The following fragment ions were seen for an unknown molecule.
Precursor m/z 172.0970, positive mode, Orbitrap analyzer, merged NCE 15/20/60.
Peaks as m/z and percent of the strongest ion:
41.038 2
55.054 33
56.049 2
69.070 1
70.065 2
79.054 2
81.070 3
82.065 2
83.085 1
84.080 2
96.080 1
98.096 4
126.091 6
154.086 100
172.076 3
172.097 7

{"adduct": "[M+H]+", "formula": "C8H13NO3", "name": "2-(2-oxoazepan-3-yl)acetic acid", "smiles": "O=C(O)CC1CCCCNC1=O"}
